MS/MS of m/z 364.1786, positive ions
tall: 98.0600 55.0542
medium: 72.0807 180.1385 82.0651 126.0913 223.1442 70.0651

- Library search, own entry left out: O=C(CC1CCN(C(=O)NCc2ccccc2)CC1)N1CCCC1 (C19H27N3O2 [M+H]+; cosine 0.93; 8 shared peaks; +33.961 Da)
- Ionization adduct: [M+H]+
- Which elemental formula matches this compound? C19H26ClN3O2
- Determine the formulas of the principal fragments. 98.0600 C5H8NO+; 72.0807 C4H10N+; 55.0542 C4H7+
- Anything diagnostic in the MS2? 70.0651 = pyrrolinium (proline/pyrrolidine immonium)
- Annotated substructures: amide; urea; benzene ring; piperidine; pyrrolidine; aryl chloride
- Please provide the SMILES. Cc1ccc(Cl)cc1NC(=O)N1CCC(CC(=O)N2CCCC2)CC1
- So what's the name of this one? N-(5-CHLORO-2-METHYLPHENYL)-4-[2-OXO-2-(PYRROLIDIN-1-YL)ETHYL]PIPERIDINE-1-CARBOXAMIDE
- MS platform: Orbitrap ID-X
- CE: 60% (normalized)
